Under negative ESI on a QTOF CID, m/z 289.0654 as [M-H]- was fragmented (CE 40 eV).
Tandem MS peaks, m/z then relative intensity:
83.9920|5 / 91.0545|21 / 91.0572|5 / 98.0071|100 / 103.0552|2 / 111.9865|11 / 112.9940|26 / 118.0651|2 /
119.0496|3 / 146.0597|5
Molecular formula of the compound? C14H14N2O3S
Tentative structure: Cc1ncc(C(=O)NC(Cc2ccccc2)C(=O)O)s1
Name: 2-[(2-methyl-1,3-thiazol-5-yl)formamido]-3-phenylpropanoic acid
